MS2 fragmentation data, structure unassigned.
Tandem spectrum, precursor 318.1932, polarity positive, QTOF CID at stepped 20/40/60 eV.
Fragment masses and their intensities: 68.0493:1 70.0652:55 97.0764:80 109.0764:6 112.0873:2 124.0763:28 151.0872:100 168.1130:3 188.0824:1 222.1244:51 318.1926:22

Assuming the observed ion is [M+H]+, M is 318.1932 - 1.0073 = 317.1859 Da.
Accurate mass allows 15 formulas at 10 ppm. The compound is C16H23N5O2 (+2.4 ppm, 8 rings plus double bonds).
What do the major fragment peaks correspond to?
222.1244 C11H16N3O2+, loss of C5H8N2
151.0872 C8H11N2O+, loss of C8H13N3O
124.0763 C7H10NO+, loss of C9H14N4O
109.0764 C6H9N2+, loss of C10H15N3O2
97.0764 C5H9N2+, loss of C11H15N3O2
70.0652 C4H8N+, loss of C12H16N4O2; pyrrolinium (proline/pyrrolidine immonium)
Cleavage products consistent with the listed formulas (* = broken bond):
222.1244 *CCC(=O)N1CCCC1c1noc(CC)n1
151.0872 *C(=O)CCn1nc(C)cc1C
124.0763 *CCC(=O)N1CCCC1*
109.0764 *Cn1nc(C)cc1C
The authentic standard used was 3-(3,5-dimethyl-1H-pyrazol-1-yl)-1-[2-(5-ethyl-1,2,4-oxadiazol-3-yl)pyrrolidin-1-yl]propan-1-one, C16H23N5O2, SMILES o1nc(C2CCCN2C(=O)CCn2nc(C)cc2C)nc1CC.
